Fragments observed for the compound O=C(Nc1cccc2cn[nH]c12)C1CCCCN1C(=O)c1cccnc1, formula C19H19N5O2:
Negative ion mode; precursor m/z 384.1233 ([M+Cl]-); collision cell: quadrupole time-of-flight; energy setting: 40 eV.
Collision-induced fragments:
348.147; 0.55 C19H18N5O2-
269.112; 0.03
269.105; 0.02 C14H13N4O2-
237.079; 0.10
226.097; 0.05 C13H12N3O-
189.103; 0.67 C11H13N2O-
187.085; 0.04
158.036; 1.00 C8H4N3O-
132.057; 0.33 C7H6N3-
Collision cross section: 187.7
